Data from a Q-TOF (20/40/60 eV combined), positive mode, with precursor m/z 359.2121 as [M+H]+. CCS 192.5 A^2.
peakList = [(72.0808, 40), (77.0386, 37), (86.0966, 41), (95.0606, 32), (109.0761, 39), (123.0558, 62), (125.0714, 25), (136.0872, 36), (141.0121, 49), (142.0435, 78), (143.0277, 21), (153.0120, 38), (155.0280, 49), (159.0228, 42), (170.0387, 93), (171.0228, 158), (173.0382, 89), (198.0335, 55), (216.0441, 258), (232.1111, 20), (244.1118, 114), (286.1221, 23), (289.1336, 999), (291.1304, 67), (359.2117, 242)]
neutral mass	358.2039
formula	C16H30N4O3S
fragments	289.1336 C11H21N4O3S+; 244.1118 C10H18N3O2S+; 173.0382 C6H9N2O2S+; 170.0387 C6H8N3OS+; 155.0280 C6H7N2OS+; 141.0121 C5H5N2OS+; 86.0966 C5H12N+; 72.0808 C4H10N+
smiles	CCN(CC)S(=O)(=O)c1c(C)nn(CC(=O)NC(C)(C)CC)c1C
